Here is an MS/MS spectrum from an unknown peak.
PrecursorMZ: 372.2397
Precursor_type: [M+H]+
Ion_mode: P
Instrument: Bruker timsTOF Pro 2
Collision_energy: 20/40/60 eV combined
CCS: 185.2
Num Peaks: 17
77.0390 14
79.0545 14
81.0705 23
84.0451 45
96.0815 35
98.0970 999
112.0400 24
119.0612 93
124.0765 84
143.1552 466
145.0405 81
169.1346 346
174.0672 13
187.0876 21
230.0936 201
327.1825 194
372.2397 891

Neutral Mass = 371.2321
Precursor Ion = C20H30N5O2+
Fragments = 327.1825 C18H23N4O2+; 230.0936 C12H12N3O2+; 169.1346 C9H17N2O+; 145.0405 C8H5N2O+; 143.1552 C8H19N2+; 124.0765 C7H10NO+; 119.0612 C7H7N2+; 98.0970 C6H12N+
Neutral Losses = C2H7N (dimethylamine or ethylamine) to 327.1825
Formula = C20H29N5O2
Rdbe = 9
Groups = tertiary amine; urea; benzene ring; piperidine
Name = 4-[(dimethylamino)methyl]-N-[2-(3-phenyl-1,2,4-oxadiazol-5-yl)propyl]piperidine-1-carboxamide
Smiles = CC(CNC(=O)N1CCC(CN(C)C)CC1)c1nc(-c2ccccc2)no1
